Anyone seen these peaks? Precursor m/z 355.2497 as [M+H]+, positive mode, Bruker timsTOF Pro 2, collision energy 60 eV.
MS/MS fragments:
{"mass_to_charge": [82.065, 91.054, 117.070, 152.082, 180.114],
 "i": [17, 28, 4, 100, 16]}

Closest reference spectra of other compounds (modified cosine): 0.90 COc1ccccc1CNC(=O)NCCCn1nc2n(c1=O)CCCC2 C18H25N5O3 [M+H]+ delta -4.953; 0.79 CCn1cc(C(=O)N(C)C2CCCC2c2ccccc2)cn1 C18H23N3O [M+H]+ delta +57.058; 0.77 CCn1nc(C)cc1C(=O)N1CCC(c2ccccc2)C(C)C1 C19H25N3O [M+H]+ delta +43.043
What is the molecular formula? C21H30N4O
Precursor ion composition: C21H31N4O+
Best-matching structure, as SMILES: O=c1n(CCCNC2CCC(c3ccccc3)CC2)nc2n1CCCC2
